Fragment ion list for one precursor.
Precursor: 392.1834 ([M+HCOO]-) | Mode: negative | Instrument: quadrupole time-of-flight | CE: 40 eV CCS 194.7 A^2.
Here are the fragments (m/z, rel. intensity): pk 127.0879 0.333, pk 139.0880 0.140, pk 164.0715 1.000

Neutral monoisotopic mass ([M+HCOO]-): 392.1834 - 44.9982 = 347.1852 Da
Formula: C18H25N3O4, +2.0 ppm, RDBE 8 (one of 35 candidates at 10 ppm).
My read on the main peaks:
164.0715 C9H10NO2-, loss of C10H16N2O4
139.0880 C7H11N2O-, loss of C12H15NO5
127.0879 C6H11N2O-, loss of C13H15NO5
Bond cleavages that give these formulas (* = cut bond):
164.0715 *NC(=O)c1ccc(C)c(OC)c1
139.0880 *CCC(=O)N1CCN(*)CC1
127.0879 *N1CCN(C(C)=O)CC1
Match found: C18H25N3O4 / O=C(NCCC(=O)N1CCN(C(C)=O)CC1)c1ccc(C)c(OC)c1
